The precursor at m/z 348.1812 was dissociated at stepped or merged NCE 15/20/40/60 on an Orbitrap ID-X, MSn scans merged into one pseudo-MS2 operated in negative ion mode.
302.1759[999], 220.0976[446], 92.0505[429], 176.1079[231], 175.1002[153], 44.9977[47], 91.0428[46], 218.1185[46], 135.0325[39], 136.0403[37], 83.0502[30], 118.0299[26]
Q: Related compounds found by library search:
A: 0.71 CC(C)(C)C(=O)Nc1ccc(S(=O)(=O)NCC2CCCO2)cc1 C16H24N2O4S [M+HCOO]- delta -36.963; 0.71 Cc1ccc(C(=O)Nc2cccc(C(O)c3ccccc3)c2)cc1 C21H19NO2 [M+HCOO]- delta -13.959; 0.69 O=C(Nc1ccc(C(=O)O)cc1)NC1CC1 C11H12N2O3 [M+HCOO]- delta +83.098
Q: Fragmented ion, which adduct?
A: [M+HCOO]-
Q: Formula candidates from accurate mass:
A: C8H23F2N7O3 (-0.2 ppm), C16H27F2NS (-0.8 ppm), C18H25NO3 (-1.5 ppm), C12H26N5O2P (+1.9 ppm), C13H25F4NO2 (+2.8 ppm); 8 CHNOPSFCl formulas within 5 ppm
Q: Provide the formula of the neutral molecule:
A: C18H25NO3
Q: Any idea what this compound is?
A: cyclohexyl 4-(pentanoylamino)benzoate
Q: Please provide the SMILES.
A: CCCCC(=O)Nc1ccc(C(=O)OC2CCCCC2)cc1
